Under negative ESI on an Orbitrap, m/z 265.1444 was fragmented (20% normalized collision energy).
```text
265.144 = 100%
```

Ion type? [M-H]-. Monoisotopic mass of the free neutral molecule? 266.1518. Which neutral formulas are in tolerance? C13H24F2OS (+0.3 ppm), C15H22O4 (-0.5 ppm), C10H23ClN4O2 (+2.7 ppm), C9H23N4O3P (+3.4 ppm); 7 CHNOPSFCl formulas within 5 ppm. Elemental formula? C15H22O4. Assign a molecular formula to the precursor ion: C15H21O4-.
